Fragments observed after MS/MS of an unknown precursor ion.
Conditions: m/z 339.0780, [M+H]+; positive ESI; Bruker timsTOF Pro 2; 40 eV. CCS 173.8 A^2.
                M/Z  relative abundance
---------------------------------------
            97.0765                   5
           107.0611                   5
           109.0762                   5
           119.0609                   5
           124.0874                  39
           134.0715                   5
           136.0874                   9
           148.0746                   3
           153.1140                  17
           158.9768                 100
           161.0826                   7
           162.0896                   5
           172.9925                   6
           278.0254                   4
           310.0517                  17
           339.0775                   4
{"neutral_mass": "338.0701", "precursor_ion": "C15H17Cl2N4O+", "fragments": "310.0517 C14H14Cl2N3O+, 161.0826 C8H9N4+, 158.9768 C7H5Cl2+, 153.1140 C7H13N4+, 136.0874 C7H10N3+, 124.0874 C6H10N3+, 119.0609 C7H7N2+, 107.0611 C6H7N2+", "formula": "C15H16Cl2N4O", "rdbe": "9", "smiles": "O=C(Cc1c(Cl)cccc1Cl)Nc1cn[nH]c1C1CCNC1"}
